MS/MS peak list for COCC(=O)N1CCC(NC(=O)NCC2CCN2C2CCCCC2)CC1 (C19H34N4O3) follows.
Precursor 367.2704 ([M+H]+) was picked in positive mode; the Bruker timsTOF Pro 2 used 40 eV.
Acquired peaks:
70.065 ... 48 = C4H8N+
83.085 ... 211 = C6H11+
112.113 ... 999 = C7H14N+
128.107 ... 26 = C7H14NO+
139.087 ... 33 = C7H11N2O+
152.144 ... 62 = C10H18N+
156.102 ... 68 = C8H14NO2+
173.129 ... 94 = C8H17N2O2+
195.149 ... 63 = C11H19N2O+
199.108 ... 102 = C9H15N2O3+
256.166 ... 23 = C12H22N3O3+
